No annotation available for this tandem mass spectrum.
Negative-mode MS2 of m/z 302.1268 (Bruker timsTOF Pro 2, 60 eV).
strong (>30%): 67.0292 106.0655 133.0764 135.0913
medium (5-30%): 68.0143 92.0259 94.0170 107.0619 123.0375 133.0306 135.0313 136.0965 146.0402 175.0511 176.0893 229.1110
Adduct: [M-H]-
Formula: C14H17N5O3
Rdbe: 9
Smiles: O=C(O)Cn1cc(NC(=O)c2ccn(C3CCCC3)n2)cn1
